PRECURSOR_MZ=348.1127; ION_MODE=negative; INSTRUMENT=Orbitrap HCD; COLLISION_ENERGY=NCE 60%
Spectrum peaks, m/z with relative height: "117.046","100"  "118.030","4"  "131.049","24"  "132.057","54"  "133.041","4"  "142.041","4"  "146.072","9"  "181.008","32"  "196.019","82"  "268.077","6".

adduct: [M-H]-
fragments: 196.019 C7H6N3O2S-, 181.008 C7H5N2O2S-, 117.046 C7H5N2-
formula: C15H19N5O3S
smiles: CC(C)(O)CNS(=O)(=O)c1ccc(C#N)cc1NCc1ccn[nH]1
